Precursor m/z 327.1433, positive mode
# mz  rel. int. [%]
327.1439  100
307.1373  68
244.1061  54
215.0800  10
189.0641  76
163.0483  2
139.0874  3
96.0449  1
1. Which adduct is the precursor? [M+H]+
2. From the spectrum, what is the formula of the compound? C15H17F3N4O
3. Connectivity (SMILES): Cc1cc(CN2CCN(c3ccc(C(F)(F)F)cn3)CC2)on1
4. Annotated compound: 1-[(3-methyl-1,2-oxazol-5-yl)methyl]-4-[5-(trifluoromethyl)pyridin-2-yl]piperazine
5. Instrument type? Bruker timsTOF Pro 2
6. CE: 20 eV
7. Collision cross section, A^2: 172.7
